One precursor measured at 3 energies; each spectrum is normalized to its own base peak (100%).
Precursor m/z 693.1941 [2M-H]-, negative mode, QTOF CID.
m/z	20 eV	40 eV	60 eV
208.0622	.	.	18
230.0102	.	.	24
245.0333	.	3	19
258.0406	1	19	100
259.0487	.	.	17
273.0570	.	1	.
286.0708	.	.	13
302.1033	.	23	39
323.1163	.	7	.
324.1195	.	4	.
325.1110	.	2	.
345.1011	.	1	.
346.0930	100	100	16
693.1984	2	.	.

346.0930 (C17H16NO7-) is most intense at low collision energy but is overtaken by 258.0406 (C13H8NO5-) at high collision energy.
{"formula": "C17H17NO7", "smiles": "COc1cc(C(=O)NCc2cc(C(=O)O)c(C)o2)cc2c1OCCO2"}
